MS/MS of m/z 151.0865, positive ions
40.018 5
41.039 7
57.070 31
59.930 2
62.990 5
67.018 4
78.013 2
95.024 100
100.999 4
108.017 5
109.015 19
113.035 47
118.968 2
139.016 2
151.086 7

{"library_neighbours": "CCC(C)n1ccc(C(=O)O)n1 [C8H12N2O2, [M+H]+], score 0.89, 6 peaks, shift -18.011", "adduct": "[M+H-H2O]+", "neutral_mass": "168.0899", "formula": "C8H12N2O2", "neutral_losses": "C4H8 (butene) to 95.024", "smiles": "CC(C)Cn1ccc(C(=O)O)n1", "name": "1-ISOBUTYL-1H-PYRAZOLE-3-CARBOXYLIC ACID", "instrument": "Orbitrap ID-X", "collision_energy": "merged NCE 20/30/60"}
